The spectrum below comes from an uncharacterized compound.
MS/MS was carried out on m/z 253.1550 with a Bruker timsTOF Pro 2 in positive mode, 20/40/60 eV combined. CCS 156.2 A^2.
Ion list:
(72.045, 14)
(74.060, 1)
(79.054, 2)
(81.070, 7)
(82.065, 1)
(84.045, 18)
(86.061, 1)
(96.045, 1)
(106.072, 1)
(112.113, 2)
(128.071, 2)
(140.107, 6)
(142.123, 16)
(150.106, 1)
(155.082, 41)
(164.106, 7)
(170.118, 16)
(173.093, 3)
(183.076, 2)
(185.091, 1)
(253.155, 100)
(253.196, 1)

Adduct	[M+H]+
Precursor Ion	C13H21N2O3+
Formula	C13H20N2O3
Groups	amide; lactam; morpholine
Smiles	C1CC1C1(C)COCCN1C(=O)C1CCC(=O)N1
